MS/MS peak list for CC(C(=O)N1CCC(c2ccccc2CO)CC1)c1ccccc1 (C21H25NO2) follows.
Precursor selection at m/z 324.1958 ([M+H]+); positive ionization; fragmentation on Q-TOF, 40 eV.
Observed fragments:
77.0393 4
79.0549 5
103.0547 5
105.0704 100
174.1283 44
Ion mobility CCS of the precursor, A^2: 182.9
